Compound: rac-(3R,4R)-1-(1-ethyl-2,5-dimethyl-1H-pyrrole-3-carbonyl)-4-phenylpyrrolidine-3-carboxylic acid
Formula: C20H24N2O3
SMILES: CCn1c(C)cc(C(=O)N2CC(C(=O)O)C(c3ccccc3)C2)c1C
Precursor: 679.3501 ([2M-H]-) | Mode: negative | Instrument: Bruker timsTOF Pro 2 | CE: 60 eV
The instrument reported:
strong (>30%): 117.0714 339.1701
medium (5-30%): 165.1036 295.1831
weak (<5%): 118.0491
Ion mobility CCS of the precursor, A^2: 261.6
